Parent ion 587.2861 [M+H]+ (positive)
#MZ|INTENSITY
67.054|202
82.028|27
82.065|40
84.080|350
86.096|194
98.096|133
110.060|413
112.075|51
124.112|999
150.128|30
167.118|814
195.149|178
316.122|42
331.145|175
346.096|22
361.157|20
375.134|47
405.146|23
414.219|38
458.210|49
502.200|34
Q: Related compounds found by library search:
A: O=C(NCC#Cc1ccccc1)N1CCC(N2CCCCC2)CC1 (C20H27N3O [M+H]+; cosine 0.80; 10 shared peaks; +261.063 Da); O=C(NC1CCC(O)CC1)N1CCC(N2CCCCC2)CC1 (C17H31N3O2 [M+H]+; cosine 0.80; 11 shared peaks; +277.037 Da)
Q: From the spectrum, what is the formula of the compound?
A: C33H38N4O6
Q: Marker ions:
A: 84.080 = tetrahydropyridinium (piperidine type)
Q: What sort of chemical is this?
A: Alkaloids and derivatives / Camptothecins
Q: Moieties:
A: lactone, alcohol, tertiary amine, carbamate, benzene ring, pyridine, piperidine
Q: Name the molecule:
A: irinotecan
Q: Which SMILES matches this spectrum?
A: CCc1c2c(nc3ccc(OC(=O)N4CCC(N5CCCCC5)CC4)cc13)-c1cc3c(c(=O)n1C2)COC(=O)C3(O)CC
Q: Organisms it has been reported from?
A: Taiwanofungus camphoratus, Glycyrrhiza glabra
Q: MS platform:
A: Orbitrap ID-X
Q: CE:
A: 45% (normalized)
